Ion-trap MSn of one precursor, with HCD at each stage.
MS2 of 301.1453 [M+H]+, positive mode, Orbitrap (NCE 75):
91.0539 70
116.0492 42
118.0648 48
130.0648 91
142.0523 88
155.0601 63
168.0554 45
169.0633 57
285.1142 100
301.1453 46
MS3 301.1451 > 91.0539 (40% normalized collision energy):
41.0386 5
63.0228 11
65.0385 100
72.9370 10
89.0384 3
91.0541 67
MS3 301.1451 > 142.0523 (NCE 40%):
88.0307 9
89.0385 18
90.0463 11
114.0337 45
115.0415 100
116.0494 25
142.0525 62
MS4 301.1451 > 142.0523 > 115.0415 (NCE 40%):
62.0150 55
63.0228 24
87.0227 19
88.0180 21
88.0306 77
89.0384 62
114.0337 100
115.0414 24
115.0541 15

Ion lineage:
C19H17N4+ -(C12H10N4)-> C7H7+
What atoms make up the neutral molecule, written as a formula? C19H16N4
Structure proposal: Cc1ccc(-n2c(C)nc3ncnc(-c4ccccc4)c32)cc1
